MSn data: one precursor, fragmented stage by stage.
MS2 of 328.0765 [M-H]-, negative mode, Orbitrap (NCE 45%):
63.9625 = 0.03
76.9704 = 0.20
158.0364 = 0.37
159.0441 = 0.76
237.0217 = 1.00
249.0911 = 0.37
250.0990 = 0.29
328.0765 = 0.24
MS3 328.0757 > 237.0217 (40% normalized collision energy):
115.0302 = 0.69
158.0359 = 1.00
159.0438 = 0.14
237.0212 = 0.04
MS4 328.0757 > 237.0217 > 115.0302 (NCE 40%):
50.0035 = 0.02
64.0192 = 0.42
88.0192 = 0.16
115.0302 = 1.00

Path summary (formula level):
C16H14N3O3S- -(C7H7)-> C9H7N3O3S- -(C2H4NO3S)-> C7H3N2-
Q: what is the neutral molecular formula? C16H15N3O3S. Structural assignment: CS(=O)(=O)Nc1ccc2ncn(Cc3ccccc3)c(=O)c2c1.
